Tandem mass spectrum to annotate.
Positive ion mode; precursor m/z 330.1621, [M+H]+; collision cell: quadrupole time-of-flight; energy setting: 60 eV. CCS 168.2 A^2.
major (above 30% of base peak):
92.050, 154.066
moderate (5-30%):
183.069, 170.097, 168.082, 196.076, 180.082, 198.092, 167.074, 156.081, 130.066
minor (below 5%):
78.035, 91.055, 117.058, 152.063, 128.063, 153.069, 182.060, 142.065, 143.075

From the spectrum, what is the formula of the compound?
C18H20FN3O2
Which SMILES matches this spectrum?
NC(=O)C1CC(F)CN1Cc1ccccc1OCc1ccccn1
Proposed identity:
(2S,4R)-4-fluoro-1-({2-[(pyridin-2-yl)methoxy]phenyl}methyl)pyrrolidine-2-carboxamide
